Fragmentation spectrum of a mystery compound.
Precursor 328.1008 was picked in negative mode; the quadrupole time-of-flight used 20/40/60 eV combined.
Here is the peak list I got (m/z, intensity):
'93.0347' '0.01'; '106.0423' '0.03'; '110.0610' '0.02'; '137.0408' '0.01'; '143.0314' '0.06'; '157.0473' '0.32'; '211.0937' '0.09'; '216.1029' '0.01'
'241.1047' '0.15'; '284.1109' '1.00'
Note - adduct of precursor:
[M-H]-
State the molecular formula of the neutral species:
C15H17F2NO5
Deduced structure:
O=C(O)CC(=O)NC1(c2ccc(OC(F)F)cc2)CCOCC1
